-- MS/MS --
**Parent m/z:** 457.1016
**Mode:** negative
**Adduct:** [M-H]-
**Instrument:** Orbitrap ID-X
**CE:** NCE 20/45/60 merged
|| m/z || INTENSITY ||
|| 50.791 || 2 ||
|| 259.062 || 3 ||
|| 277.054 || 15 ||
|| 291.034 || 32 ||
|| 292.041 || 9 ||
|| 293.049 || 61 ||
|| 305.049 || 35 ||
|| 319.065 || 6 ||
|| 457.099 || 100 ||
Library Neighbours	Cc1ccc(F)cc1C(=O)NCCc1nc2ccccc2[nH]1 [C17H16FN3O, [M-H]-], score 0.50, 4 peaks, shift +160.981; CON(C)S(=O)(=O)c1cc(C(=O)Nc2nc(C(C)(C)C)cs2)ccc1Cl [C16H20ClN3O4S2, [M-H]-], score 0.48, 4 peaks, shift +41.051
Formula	C21H22N4O4S2
Fragments	305.049 C16H9N4OS-; 293.049 C15H9N4OS-; 291.034 C15H7N4OS-
Rdbe	13
Name	RIP2 kinase inhibitor 1
Smiles	N(c1ccc2scnc2c1)c1ncnc2cc(OCCO)c(S(=O)(=O)C(C)(C)C)cc12
